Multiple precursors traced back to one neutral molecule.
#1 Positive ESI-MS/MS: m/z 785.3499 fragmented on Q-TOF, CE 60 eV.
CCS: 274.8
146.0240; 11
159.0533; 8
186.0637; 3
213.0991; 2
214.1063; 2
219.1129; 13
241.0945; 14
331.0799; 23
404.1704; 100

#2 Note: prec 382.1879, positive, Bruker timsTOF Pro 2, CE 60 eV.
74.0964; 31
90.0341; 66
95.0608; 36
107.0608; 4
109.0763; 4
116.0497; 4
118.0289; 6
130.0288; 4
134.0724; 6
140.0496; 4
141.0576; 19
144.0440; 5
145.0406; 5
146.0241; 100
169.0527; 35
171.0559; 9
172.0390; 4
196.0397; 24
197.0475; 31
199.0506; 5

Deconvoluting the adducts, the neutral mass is 381.1803 from 785.3499 as [2M+Na]+, 381.1806 from 382.1879 as [M+H]+.
formula	C20H23N5O3
fragments	from the [M+H]+ precursor, 146.0241 C8H4NO2+, 141.0576 C10H7N+, 95.0608 C5H7N2+, 90.0341 C6H4N+, 74.0964 C4H12N+
smiles	CCN(CC)C(=O)c1ccccc1NC(=O)c1cc(Cn2cc(C)cn2)on1
